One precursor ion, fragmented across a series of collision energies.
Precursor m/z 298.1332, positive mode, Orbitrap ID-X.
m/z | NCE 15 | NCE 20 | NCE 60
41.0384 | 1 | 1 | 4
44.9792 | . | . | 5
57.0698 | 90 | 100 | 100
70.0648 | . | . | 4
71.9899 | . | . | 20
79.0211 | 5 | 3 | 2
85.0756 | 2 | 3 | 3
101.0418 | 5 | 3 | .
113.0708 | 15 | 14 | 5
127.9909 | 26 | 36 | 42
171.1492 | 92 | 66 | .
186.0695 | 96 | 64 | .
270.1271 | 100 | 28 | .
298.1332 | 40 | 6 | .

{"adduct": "[M+H]+", "fragments": "171.1492 C9H19N2O+; 127.9909 C3H2N3OS+; 113.0708 C5H9N2O+; 57.0698 C4H9+", "formula": "C12H19N5O2S", "smiles": "CC(C)(C)C(=O)N1CCN(C(=O)Nc2cnns2)CC1"}
